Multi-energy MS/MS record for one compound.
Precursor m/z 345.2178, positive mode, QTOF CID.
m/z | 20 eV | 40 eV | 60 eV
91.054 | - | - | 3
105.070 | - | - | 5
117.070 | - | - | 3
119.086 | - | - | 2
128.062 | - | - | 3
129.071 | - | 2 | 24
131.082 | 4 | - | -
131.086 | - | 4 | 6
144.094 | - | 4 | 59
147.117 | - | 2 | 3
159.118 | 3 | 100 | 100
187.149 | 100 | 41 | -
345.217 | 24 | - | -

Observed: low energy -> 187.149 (C14H19+) base peak; high energy -> 159.118 (C12H15+) base peak.
ADDUCT: [M+H]+
FRAGMENTS: 187.149 C14H19+; 159.118 C12H15+; 144.094 C11H12+; 129.071 C10H9+
FORMULA: C20H28N2O3
NAME: 4-[1-(4-tert-butylphenyl)cyclobutanecarbonyl]morpholine-2-carboxamide
SMILES: CC(C)(C)c1ccc(C2(C(=O)N3CCOC(C(N)=O)C3)CCC2)cc1
